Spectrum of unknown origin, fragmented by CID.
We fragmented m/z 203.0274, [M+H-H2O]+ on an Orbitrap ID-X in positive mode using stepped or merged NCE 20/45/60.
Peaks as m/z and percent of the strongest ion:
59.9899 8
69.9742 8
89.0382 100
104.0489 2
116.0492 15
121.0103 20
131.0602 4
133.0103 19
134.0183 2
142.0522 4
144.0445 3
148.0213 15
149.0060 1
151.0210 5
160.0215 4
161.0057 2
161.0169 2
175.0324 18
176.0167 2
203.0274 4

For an [M+H-H2O]+ ion, the uncharged species has mass 203.0274 + 17.0033 = 220.0307 Da.
Candidate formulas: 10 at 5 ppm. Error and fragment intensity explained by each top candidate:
C10H8N2O2S +0.2 ppm, 100%
C9H10ClFO3 +2.0 ppm, 51%
C5H11F2O5P -2.4 ppm, 8%
C8H10FO4P +2.8 ppm, 50%
Fragment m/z 160.0215 (C9H6NS+) is derivable from C10H8N2O2S only; C9H10ClFO3 lacks the atoms for it.
C10H8N2O2S is favoured by the fragmentation data (+0.2 ppm; RDBE 8).
The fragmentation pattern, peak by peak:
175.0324 C9H7N2S+, loss of carbon monoxide (CO)
160.0215 C9H6NS+, loss of CHNO
Portions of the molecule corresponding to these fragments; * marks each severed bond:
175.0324 *c1nc(N)sc1-c1ccccc1
160.0215 *c1nc(*)c(-c2ccccc2)s1
Hence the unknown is Nc1nc(C(=O)O)c(-c2ccccc2)s1, corresponding to C10H8N2O2S.
